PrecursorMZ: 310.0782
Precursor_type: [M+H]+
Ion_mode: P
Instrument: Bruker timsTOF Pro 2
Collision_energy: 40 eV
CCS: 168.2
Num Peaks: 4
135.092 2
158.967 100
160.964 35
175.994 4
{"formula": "C14H16ClN3OS", "rdbe": "8", "groups": "amide; thiophene; pyrazole; aryl chloride", "smiles": "Cc1csc(C(=O)NC2CC(Cn3cccn3)C2)c1Cl"}
